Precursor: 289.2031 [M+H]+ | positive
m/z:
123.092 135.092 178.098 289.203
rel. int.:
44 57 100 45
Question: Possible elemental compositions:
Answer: C16H24N4O (+2.8 ppm), C15H29ClN2O (-3.5 ppm), C16H32S2 (+4.4 ppm), C11H24F4N4 (+7.3 ppm), C13H28N4OS (-8.9 ppm); 9 CHNOPSFCl formulas within 10 ppm
Question: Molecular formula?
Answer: C16H24N4O
Question: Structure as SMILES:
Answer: C12CCC(C1)C(NC(=O)NCc1cccnc1N(C)C)C2
Question: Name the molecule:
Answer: 3-{bicyclo[2.2.1]heptan-2-yl}-1-{[2-(dimethylamino)pyridin-3-yl]methyl}urea
Question: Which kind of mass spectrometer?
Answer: Bruker timsTOF Pro 2
Question: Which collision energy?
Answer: 20 eV
Question: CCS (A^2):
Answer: 173.3
